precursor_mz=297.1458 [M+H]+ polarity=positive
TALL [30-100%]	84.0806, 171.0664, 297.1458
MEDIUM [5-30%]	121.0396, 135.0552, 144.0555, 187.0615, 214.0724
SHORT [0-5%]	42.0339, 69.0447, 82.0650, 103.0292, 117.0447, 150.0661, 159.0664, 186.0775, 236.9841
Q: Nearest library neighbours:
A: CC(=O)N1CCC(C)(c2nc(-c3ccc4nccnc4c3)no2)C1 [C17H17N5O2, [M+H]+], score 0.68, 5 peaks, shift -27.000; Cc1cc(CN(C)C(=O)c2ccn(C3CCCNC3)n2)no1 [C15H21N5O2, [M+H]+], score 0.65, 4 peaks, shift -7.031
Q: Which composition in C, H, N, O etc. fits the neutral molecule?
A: C15H16N6O
Q: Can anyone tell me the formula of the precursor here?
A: C15H17N6O+
Q: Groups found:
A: tertiary amine, pyridine, pyrrolidine, imidazole
Q: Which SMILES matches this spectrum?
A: C1CCN(C)C1c1nc(-c2ccnc(-n3ccnc3)c2)no1
Q: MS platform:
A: Orbitrap ID-X
Q: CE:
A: merged NCE 20/30/60
